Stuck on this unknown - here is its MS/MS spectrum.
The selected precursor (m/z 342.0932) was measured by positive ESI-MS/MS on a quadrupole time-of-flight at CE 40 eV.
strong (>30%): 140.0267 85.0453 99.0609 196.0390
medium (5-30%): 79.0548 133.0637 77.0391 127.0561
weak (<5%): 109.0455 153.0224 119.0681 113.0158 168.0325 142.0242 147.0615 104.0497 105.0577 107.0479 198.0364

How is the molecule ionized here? [M+H]+
Identify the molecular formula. C14H14ClF2N5O
SMILES: O=C(CC1CCC(F)(F)C1)Nc1cc(Cl)ccc1-c1nnn[nH]1
Which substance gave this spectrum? N-[5-chloro-2-(1H-1,2,3,4-tetrazol-5-yl)phenyl]-2-(3,3-difluorocyclopentyl)acetamide
